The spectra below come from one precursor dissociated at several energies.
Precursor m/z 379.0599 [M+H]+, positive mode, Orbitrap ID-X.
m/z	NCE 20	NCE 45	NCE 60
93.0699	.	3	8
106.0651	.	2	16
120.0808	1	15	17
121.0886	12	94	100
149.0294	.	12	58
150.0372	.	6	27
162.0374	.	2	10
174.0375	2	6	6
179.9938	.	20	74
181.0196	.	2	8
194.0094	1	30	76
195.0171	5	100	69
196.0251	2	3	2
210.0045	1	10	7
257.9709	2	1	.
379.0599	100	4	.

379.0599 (C17H19N2O2S3+) rules the low-energy spectrum, and 121.0886 (C8H11N+) rules the high-energy one.
1. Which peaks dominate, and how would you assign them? 195.0171 C9H9NS2+; 194.0094 C9H8NS2+; 179.9938 C8H6NS2+; 150.0372 C8H8NS+; 149.0294 C8H7NS+; 121.0886 C8H11N+; 120.0808 C8H10N+; 106.0651 C7H8N+
2. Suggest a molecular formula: C17H18N2O2S3
3. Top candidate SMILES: Cc1cc(C)cc(NS(=O)(=O)c2cc(-c3nc(C)cs3)sc2C)c1
